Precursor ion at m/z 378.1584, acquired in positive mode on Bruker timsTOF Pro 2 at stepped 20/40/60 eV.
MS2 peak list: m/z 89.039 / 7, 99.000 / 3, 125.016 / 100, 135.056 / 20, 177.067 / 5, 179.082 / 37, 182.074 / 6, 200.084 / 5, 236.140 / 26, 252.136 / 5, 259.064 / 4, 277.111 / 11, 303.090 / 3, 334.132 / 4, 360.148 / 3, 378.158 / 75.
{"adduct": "[M+H]+", "candidate_formulas": "C19H24ClN3O3 (+1.3 ppm), C14H24FN5O4S (-5.8 ppm), C15H28N3O4PS (-7.1 ppm); 96 CHNOPSFCl formulas within 10 ppm", "formula": "C19H24ClN3O3", "fragments": "236.140 C12H18N3O2+; 179.082 C9H11N2O2+; 125.016 C7H6Cl+", "rdbe": "9", "smiles": "CC1Cc2c(C(=O)N(CCCO)Cc3cccc(Cl)c3)n[nH]c2C(C)O1"}
